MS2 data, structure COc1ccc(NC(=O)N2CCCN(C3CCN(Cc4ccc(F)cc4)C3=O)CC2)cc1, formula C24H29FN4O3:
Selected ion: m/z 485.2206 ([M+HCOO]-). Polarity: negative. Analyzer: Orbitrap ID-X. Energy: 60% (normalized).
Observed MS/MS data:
big peaks, > 30 % at m/z 44.9977.
mid-size peaks, 5–30 % at m/z 70.0657 [C4H8N-] 134.0240 189.1030 [C11H13N2O-].
